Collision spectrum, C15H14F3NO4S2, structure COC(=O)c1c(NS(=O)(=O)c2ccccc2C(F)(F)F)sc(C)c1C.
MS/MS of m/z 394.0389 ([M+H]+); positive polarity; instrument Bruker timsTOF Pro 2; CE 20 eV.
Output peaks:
mz,intensity
145.027,4
153.025,11
184.044,3
185.051,100
205.014,2
208.989,6
362.014,30
394.039,67
CCS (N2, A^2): 186.1
